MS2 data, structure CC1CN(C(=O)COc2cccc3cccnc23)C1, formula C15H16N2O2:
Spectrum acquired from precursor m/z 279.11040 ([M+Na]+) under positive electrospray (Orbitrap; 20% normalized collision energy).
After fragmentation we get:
167.03444:80[C9H6NNaO+] 180.04224:54[C10H7NNaO+] 208.03723:114[C11H7NNaO2+] 279.11084:999[C15H16N2NaO2+]
